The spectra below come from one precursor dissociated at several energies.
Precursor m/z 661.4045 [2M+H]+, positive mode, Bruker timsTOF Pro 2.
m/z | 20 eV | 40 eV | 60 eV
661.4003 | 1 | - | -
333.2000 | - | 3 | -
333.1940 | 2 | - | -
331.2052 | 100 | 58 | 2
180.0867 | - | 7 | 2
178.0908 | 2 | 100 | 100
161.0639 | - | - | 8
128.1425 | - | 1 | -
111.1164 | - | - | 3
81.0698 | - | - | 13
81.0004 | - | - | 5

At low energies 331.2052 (C16H31N2O3S+) dominates the spectrum; 178.0908 (C7H16NO2S+) does so at high energies.
1. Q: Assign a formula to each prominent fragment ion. 331.2052 C16H31N2O3S+, 178.0908 C7H16NO2S+, 81.0698 C6H9+
2. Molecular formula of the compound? C16H30N2O3S
3. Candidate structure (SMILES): CCC1CCCCC1NC(=O)NC1CCC(S(C)(=O)=O)CC1
